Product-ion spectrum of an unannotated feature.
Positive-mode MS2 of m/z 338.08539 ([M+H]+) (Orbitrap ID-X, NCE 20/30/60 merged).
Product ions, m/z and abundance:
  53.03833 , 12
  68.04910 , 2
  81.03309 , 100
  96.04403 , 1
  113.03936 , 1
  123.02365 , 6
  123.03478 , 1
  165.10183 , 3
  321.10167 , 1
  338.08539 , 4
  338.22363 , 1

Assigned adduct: [M+H]+. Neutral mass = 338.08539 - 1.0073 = 337.0781 Da.
Taking C16H16FNO4S from the 43 candidates at 5 ppm (-0.9 ppm error, RDBE 9).
Subformula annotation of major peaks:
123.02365 C7H4FO+, loss of C9H13NO3S
81.03309 C5H5O+, loss of C11H12FNO3S
53.03833 C4H5+, loss of C12H12FNO4S
The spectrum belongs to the C16H16FNO4S compound O=C(c1cccc(F)c1)N1CCC(S(=O)(=O)Cc2ccco2)C1.
